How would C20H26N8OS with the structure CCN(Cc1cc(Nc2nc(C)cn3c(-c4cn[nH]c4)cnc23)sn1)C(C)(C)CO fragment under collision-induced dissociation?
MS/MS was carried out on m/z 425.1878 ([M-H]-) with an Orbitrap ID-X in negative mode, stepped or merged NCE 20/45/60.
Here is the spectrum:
57.9749  3, 65.0137  11, 81.9750  4, 268.0523  7, 309.0789  34, 323.0818  12 <C14H11N8S->, 337.0972  12, 351.1128  3, 353.1287  10 <C16H17N8S->, 425.1860  100 <C20H25N8OS->
